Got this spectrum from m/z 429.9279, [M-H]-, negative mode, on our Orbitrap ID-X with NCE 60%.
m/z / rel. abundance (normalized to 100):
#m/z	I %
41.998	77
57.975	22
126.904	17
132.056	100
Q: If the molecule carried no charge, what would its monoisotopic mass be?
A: 430.9356
Q: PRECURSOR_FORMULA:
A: C14H10ClIN3OS-
Q: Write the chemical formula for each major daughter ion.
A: 57.975 CNS-, 41.998 CNO-
Q: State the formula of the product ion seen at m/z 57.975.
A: CNS-
Q: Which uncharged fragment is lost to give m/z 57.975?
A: C13H10ClIN2O
Q: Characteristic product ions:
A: 41.998 = cyanate
Q: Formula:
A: C14H11ClIN3OS
Q: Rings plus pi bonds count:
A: 10
Q: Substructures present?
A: amide, benzene ring, pyridine, aryl chloride
Q: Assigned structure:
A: Cc1ccnc(NC(=S)NC(=O)c2cc(I)ccc2Cl)c1
Q: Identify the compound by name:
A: N-(2-chloro-5-iodobenzoyl)-N'-(4-methyl-2-pyridinyl)thiourea
